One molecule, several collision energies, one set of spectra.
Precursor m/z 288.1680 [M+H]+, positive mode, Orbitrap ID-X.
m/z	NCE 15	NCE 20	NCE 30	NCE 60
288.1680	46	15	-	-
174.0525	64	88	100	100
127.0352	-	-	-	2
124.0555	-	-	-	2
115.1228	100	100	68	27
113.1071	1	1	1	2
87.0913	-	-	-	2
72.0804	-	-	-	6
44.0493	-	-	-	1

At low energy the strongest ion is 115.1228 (C6H15N2+), but at high energy 174.0525 (C8H7F3N+) outgrows it.
MolecularFormula: C14H20F3N3. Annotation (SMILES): CCN1CCN(Cc2ccc(N)cc2C(F)(F)F)CC1.
